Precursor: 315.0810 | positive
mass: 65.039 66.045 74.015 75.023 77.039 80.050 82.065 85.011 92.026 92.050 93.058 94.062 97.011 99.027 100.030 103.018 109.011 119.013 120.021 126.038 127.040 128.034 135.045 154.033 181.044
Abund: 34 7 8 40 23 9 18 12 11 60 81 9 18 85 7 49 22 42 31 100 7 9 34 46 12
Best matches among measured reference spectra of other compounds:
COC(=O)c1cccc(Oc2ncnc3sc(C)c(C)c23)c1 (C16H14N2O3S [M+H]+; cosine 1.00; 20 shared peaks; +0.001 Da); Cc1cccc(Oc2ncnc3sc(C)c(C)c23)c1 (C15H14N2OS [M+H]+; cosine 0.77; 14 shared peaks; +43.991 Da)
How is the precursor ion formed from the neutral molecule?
[M+H]+
Exact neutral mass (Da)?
314.0725
Candidate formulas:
C16H14N2O3S (+3.9 ppm), C10H15N6O2PS (+7.1 ppm), C17H15O4P (+9.3 ppm); 71 CHNOPSFCl formulas within 10 ppm
Q: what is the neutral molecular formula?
C16H14N2O3S
Annotated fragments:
135.045 C8H7O2+; 119.013 C7H3O2+; 103.018 C7H3O+; 75.023 C6H3+; 65.039 C5H5+
Hallmark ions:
77.039 = phenyl
Structure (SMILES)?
COC(=O)c1ccc(Oc2ncnc3sc(C)c(C)c23)cc1
Instrument:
Bruker timsTOF Pro 2
CE:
60 eV
CCS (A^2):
177.1
